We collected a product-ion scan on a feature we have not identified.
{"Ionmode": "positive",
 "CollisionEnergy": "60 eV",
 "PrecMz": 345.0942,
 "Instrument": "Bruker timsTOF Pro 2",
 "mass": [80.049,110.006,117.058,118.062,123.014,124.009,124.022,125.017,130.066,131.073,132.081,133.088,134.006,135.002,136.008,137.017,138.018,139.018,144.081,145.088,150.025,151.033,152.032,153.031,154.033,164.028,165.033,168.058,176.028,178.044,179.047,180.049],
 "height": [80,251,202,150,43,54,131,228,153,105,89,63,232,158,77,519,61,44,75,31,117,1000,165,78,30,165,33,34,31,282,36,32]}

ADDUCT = [M+H]+
FORMULA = C17H17ClN4S
SMILES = Cc1ccc(Cl)cc1N1CCN(c2ncnc3sccc23)CC1
NAME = 1-(5-chloro-2-methylphenyl)-4-{thieno[2,3-d]pyrimidin-4-yl}piperazine
